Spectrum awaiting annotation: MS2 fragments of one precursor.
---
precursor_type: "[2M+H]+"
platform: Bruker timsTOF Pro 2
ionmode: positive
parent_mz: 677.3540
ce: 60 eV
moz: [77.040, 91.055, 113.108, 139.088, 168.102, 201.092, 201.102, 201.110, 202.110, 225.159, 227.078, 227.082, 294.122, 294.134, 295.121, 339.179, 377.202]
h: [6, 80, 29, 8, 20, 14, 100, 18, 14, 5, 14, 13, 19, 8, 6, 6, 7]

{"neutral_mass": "338.1743", "diagnostic_ions": "91.055 = benzyl/tropylium; 77.040 = phenyl", "formula": "C19H22N4O2", "smiles": "c1ccn(Cc2ccccc2)c(=O)c1NC(=O)NCC#CCN(C)C"}
